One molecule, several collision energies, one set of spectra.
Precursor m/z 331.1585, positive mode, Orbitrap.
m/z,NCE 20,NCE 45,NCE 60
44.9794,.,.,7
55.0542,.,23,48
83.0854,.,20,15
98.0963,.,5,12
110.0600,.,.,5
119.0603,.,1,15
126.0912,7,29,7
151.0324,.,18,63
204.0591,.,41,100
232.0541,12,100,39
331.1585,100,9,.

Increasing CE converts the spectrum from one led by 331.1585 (C17H23N4OS+) to one led by 204.0591 (C10H10N3S+).
{"adduct": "[M+H]+", "fragments": "232.0541 C11H10N3OS+; 204.0591 C10H10N3S+; 151.0324 C7H7N2S+; 126.0912 C7H12NO+; 98.0963 C6H12N+; 83.0854 C6H11+; 55.0542 C4H7+", "formula": "C17H22N4OS", "smiles": "Cc1ccnc(Nc2nc(C)c(C(=O)N3CCC(C)CC3)s2)c1", "name": "4-METHYL-N-[4-METHYL-5-(4-METHYLPIPERIDINE-1-CARBONYL)-1,3-THIAZOL-2-YL]PYRIDIN-2-AMINE"}
